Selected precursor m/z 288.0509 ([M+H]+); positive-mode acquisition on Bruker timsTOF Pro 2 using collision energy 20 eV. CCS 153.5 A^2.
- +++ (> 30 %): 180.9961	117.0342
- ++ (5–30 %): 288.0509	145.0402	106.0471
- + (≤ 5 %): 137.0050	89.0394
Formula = C12H11F2NO3S
Smiles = O=S(=O)(c1cccc2ccoc12)N1CC(F)C(F)C1
Name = (3R,4S)-1-(1-benzofuran-7-sulfonyl)-3,4-difluoropyrrolidine
